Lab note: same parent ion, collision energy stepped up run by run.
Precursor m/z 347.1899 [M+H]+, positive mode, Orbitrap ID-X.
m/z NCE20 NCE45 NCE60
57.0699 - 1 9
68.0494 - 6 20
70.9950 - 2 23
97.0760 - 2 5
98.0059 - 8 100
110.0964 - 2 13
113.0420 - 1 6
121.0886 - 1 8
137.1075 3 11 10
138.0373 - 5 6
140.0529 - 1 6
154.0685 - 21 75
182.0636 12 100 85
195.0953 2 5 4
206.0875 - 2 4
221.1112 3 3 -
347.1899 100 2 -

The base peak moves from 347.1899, C18H27N4OS+, at the lowest energy to 98.0059, C4H4NS+, at the highest.
What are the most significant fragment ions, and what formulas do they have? 182.0636 C9H12NOS+, 154.0685 C8H12NS+, 137.1075 C8H13N2+, 98.0059 C4H4NS+
Formula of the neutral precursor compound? C18H26N4OS
Compound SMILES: c1(C(=O)N(C)Cc2cnc(C(C)C)nc2)sc(C(C)(C)C)nc1C
